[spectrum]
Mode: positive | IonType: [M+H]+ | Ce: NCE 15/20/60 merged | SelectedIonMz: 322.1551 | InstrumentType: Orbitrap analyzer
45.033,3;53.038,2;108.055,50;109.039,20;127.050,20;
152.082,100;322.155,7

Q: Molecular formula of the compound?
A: C19H19N3O2
Q: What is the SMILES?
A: Cc1cc(C(=O)NCCOc2ccccc2-c2ccccc2)n[nH]1
